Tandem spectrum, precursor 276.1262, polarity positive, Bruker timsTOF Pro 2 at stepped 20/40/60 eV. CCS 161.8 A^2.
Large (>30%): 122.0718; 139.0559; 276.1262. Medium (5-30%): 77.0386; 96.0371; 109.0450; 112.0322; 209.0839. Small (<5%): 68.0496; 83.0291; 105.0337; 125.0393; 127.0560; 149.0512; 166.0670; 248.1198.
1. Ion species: [M+H]+
2. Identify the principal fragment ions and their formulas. 209.0839 C9H10FN4O+, 139.0559 C8H8FO+, 127.0560 C7H8FO+, 109.0450 C7H6F+, 105.0337 C7H5O+, 96.0371 C6H5F+, 77.0386 C6H5+
3. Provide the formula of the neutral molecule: C13H14FN5O
4. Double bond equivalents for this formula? 9
5. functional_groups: methoxy, nitrile, benzene ring, aryl fluoride
6. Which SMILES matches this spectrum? c1(OC)ccc(Cc2nnnn2CCCC#N)cc1F
